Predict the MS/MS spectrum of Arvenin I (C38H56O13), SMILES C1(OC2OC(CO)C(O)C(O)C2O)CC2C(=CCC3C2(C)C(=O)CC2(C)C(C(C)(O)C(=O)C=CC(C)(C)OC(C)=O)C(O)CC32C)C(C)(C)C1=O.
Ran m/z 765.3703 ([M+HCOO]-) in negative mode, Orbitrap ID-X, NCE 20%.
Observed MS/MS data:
59.0135	100	C2H3O2-
87.0083	51	C3H3O3-
161.0452	41	C6H9O5-
497.2863	20
659.3403	30	C36H51O11-
701.3538	34	C38H53O12-
719.3638	49	C38H55O13-
765.3659	37
